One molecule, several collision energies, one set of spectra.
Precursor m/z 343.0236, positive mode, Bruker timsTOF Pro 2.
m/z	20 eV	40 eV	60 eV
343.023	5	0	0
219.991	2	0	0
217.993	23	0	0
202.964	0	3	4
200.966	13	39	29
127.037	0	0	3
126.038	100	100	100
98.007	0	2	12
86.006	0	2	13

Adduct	[M+H]+
Formula	C12H15BrN4OS
Smiles	CCc1n[nH]c(C(=O)NC(C)(C)c2nccs2)c1Br
